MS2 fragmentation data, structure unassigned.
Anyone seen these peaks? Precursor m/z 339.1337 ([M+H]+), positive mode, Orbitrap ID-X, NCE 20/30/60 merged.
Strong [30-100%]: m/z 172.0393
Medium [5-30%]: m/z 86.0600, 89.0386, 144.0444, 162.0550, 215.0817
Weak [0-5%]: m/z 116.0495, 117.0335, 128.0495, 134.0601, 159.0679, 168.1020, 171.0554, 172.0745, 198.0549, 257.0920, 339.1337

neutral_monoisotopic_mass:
338.1267
What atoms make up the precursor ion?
C19H19N2O4+
Can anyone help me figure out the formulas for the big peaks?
215.0817 C12H11N2O2+, 172.0393 C10H6NO2+, 144.0444 C9H6NO+
How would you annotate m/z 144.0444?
C9H6NO+
Elemental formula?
C19H18N2O4
Structural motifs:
amide; benzene ring; pyridine; morpholine; furan
Putative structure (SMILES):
Cc1ccc(C2COCCN2C(=O)c2c[nH]c(=O)c3ccccc23)o1
